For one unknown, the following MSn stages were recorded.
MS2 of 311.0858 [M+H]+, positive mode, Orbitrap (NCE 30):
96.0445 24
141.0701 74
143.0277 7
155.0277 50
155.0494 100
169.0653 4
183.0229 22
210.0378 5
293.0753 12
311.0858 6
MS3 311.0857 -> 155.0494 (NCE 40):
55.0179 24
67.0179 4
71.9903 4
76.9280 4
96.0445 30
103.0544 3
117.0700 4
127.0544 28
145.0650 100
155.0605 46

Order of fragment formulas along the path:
C17H15N2O2S+ -(C6H8N2OS)-> C11H7O+
{"formula": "C17H14N2O2S", "class": "Benzenoids > Naphthalenes", "smiles": "Cc1cc(=O)nc(SCC(=O)c2cccc3ccccc23)[nH]1"}
